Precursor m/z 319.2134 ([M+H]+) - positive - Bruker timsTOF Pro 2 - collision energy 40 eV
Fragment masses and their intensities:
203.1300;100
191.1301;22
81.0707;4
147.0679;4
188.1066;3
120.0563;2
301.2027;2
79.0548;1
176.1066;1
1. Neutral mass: 318.2056
2. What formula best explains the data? C17H26N4O2
3. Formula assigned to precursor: C17H27N4O2+
4. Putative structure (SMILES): CC(C)(C)c1cc2c(NCCC3(O)CCOCC3)nccn2n1
